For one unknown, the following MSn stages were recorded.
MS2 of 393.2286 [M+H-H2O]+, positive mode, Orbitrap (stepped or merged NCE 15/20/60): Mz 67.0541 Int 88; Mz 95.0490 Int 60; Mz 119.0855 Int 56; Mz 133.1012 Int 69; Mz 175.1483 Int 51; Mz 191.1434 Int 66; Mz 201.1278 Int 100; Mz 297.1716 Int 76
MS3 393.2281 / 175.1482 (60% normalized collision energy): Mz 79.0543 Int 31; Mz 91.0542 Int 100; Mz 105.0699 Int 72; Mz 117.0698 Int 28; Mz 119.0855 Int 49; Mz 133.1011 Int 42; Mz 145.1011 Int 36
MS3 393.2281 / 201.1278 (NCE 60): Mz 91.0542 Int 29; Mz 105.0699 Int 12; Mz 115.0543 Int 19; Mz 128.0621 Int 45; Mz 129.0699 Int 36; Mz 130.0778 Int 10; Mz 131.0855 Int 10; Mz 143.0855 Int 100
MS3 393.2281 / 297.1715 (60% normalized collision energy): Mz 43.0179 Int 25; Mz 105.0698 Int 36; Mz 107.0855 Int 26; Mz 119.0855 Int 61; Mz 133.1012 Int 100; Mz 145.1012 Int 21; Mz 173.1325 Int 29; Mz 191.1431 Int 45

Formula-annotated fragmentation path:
C22H33O6+, minus C8H16O5 gives C14H17O+
C22H33O6+, minus C6H8O gives C16H25O5+
Formula: C22H34O7
Class: Triterpenoids
Np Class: Terpenoids > Diterpenoids > Labdane diterpenoids
Smiles: C=CC1(C)CC(=O)C2(O)C(C)(O1)C(OC(C)=O)C(O)C1C(C)(C)CCC(O)C12C
Name: forskolin
Main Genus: Plectranthus
